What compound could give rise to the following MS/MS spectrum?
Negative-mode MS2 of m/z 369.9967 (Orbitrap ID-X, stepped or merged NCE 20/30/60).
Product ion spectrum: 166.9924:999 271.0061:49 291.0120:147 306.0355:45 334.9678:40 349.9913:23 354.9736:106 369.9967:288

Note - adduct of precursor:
[M-H]-
Neutral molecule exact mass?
371.0051
Looking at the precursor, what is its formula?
C13H6F6NO3S-
List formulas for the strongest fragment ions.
354.9736 C12H3F6NO3S-, 334.9678 C12H2F5NO3S-
Q: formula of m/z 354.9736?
C12H3F6NO3S-
Observed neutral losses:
CH3 (a methyl radical) to 354.9736
Which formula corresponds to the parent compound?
C13H7F6NO3S
RDB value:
8
Identify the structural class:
Sulfanilides
What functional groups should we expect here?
methoxy; aniline nitrogen; sulfonamide; benzene ring; aryl fluoride
Predicted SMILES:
COc1ccc(NS(=O)(=O)c2c(F)c(F)c(F)c(F)c2F)cc1F
Molecule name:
Batabulin
